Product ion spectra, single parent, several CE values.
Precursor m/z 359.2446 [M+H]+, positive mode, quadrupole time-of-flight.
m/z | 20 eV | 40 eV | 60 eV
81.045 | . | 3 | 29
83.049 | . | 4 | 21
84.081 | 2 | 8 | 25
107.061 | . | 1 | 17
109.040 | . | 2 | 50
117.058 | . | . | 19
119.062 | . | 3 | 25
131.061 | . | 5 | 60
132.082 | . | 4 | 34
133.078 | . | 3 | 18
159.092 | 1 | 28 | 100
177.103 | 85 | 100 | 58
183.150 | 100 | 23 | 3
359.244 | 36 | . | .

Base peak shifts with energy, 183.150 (C10H19N2O+) first, then 159.092 (C10H11N2+) at the top of the ramp.
{"fragments": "183.150 C10H19N2O+, 177.103 C10H13N2O+, 159.092 C10H11N2+, 133.078 C8H9N2+, 132.082 C9H10N+, 131.061 C8H7N2+, 119.062 C7H7N2+, 117.058 C8H7N+", "formula": "C20H30N4O2", "smiles": "CC1CC1C(=O)NC1CCN(C(=O)c2c[nH]nc2C2CCCCC2)CC1", "name": "N-[1-(3-cyclohexyl-1H-pyrazole-4-carbonyl)piperidin-4-yl]-2-methylcyclopropane-1-carboxamide"}
